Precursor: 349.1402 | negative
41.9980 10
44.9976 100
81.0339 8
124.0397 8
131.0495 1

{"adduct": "[M+HCOO]-", "formula": "C16H20N2O4", "fragments": "81.0339 C5H5O-; 41.9980 CNO-", "diagnostic_ions": "41.9980 = cyanate", "groups": "amide, furan", "smiles": "Cc1occc1C(=O)NCCCCNC(=O)c1ccoc1C", "instrument": "Orbitrap ID-X", "collision_energy": "NCE 60%"}
